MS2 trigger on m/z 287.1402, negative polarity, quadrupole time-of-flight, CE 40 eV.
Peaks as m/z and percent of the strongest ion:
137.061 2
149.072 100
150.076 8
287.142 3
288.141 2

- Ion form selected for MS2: [M-H]-
- Ion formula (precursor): C16H19N2O3-
- Assign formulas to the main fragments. 149.072 C8H9N2O-
- Identify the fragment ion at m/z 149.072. C8H9N2O-
- Anyone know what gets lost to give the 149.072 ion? C8H10O2
- Give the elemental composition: C16H20N2O3
- Canonical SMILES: CCc1cccc(C(=O)NC2C3CCC(C3)C2C(=O)O)n1
- So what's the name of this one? rac-(1R,2S,3R,4S)-3-(6-ethylpyridine-2-amido)bicyclo[2.2.1]heptane-2-carboxylic acid
